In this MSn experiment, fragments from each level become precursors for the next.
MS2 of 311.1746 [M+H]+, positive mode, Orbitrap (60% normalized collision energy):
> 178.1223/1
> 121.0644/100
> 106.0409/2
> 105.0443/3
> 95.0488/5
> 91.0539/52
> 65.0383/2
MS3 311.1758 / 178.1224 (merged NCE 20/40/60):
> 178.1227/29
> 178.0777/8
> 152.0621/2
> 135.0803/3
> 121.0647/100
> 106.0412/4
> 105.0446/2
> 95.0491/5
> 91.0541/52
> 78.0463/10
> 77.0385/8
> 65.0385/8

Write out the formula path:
C19H23N2O2+, minus C8H7NO gives C11H16NO+
FORMULA	C19H22N2O2
SMILES	c1c(CN2CCN(Cc3ccccc3)C(=O)C2)cccc1OC
